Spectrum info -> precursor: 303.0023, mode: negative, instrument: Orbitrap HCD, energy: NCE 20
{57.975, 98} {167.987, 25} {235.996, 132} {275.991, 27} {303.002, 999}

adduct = [M-H]-
candidate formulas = C9H15ClFO4PS (-1.8 ppm), C7H3F3N8OS (-2.3 ppm), C12H8N4O2S2 (+2.3 ppm), C9H6F6N2OS (-3.0 ppm); 39 CHNOPSFCl formulas within 5 ppm
formula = C12H8N4O2S2
fragments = 235.996 C9H6N3OS2-
groups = lactam, nitrile, thiophene, pyrimidine
smiles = N#CC1C(=O)Nc2[nH]c(=S)[nH]c(=O)c2C1c1cccs1
